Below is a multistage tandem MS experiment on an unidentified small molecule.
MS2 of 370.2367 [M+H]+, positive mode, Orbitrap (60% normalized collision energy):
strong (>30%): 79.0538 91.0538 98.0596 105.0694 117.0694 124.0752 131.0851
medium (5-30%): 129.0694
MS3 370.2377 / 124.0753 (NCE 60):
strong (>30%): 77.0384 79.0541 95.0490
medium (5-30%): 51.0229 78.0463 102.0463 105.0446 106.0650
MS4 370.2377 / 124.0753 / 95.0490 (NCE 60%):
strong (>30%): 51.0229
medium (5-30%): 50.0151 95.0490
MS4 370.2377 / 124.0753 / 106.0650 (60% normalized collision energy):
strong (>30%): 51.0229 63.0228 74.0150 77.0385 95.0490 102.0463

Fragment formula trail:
C23H32NO3+, minus C16H22O2 gives C7H10NO+, minus CH3N gives C6H7O+
C23H32NO3+, minus C16H22O2 gives C7H10NO+, minus H2O gives C7H8N+
Q: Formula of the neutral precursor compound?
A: C23H31NO3
Q: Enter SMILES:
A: O=C(C)OC1(C#C)CCC2C3CCC4=CC(=NO)CCC4C3CCC21CC
Q: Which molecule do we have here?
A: Norgestimate
